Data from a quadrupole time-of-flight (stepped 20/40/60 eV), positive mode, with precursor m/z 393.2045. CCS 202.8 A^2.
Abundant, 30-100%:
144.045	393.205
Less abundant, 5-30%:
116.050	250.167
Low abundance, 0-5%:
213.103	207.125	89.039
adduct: [M+H]+
formula: C21H24N6O2
precursor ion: C21H25N6O2+
fragments: 250.167 C12H20N5O+, 213.103 C13H13N2O+, 207.125 C10H15N4O+, 144.045 C9H6NO+, 116.050 C8H6N+
smiles: c12cc[nH]c1cc(C(=O)N1CCN(c3cc(N4CCOCC4)ncn3)CC1)cc2
name: 6-{4-[6-(morpholin-4-yl)pyrimidin-4-yl]piperazine-1-carbonyl}-1H-indole
